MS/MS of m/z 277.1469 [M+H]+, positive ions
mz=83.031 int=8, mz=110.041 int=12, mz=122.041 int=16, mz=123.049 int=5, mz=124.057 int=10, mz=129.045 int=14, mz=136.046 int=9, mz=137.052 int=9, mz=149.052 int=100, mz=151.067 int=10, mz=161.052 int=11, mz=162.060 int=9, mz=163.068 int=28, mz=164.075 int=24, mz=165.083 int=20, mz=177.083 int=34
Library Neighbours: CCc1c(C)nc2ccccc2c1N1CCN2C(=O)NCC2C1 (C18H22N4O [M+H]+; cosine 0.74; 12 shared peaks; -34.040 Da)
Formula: C14H17FN4O
Groups: urea, benzene ring, imidazole, aryl fluoride
Smiles: Cn1c(CCNC(=O)NC2CC2)nc2c(F)cccc21
Name: 3-cyclopropyl-1-[2-(4-fluoro-1-methyl-1H-1,3-benzodiazol-2-yl)ethyl]urea
Instrument: Bruker timsTOF Pro 2
Collision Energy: 60 eV
